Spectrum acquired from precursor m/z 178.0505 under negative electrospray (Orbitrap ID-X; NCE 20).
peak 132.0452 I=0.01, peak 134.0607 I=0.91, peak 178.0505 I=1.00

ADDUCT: [M-H]-
FORMULA: C9H9NO3
FRAGMENTS: 134.0607 C8H8NO-
SMILES: O=C(O)c1cc2c([nH]c1=O)CCC2
